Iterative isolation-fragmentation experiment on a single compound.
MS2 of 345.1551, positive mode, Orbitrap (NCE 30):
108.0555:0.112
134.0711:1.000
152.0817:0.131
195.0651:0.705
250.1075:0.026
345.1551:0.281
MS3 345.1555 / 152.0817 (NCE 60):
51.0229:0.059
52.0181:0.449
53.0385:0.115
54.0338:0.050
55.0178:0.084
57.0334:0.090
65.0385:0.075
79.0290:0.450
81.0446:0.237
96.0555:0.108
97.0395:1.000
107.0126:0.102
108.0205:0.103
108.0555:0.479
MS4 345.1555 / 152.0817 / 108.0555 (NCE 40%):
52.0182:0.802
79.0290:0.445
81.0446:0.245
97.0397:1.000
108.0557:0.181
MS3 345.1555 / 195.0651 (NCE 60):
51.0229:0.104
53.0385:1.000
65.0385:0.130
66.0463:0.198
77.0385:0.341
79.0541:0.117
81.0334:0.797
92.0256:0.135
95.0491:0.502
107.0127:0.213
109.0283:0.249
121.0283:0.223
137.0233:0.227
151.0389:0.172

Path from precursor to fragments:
C17H21N4O4+, minus C7H10N4 gives C10H11O4+
{"adduct": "[M+H]+", "formula": "C17H20N4O4", "smiles": "COc1cc(C(=O)NC2CN(c3cnccn3)C2)cc(OC)c1OC"}
